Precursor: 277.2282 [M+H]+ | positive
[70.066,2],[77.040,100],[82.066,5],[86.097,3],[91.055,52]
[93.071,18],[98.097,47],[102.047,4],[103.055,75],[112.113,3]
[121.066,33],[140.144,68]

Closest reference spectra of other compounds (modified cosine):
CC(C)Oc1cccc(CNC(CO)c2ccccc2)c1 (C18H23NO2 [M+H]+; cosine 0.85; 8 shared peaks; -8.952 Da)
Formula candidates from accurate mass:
C14H29FN2O2 (-1.4 ppm), C17H28N2O (+2.8 ppm), C10H25FN8 (+8.3 ppm), C14H32N2OS (-9.5 ppm); 6 CHNOPSFCl formulas within 10 ppm
Determine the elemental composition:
C17H28N2O
Fragment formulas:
140.144 C9H18N+, 121.066 C8H9O+, 103.055 C8H7+, 98.097 C6H12N+, 93.071 C7H9+, 91.055 C7H7+, 82.066 C5H8N+, 77.040 C6H5+
Indicative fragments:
91.055 = benzyl/tropylium, 77.040 = phenyl
Give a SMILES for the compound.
CCCN1CCC(CNC(C)c2cccc(O)c2)CC1
Instrument:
Bruker timsTOF Pro 2
Energy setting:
60 eV
CCS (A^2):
163.9
